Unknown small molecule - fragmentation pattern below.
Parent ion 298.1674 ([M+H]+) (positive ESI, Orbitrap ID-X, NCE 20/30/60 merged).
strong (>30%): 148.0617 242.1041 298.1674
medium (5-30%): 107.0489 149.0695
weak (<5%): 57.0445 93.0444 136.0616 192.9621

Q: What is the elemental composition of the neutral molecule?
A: C16H19N5O
Q: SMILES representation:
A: CC(C)(C)n1nc(Cc2ccccc2O)c2c(N)ncnc21
Q: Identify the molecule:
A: 2OH-BNPP1
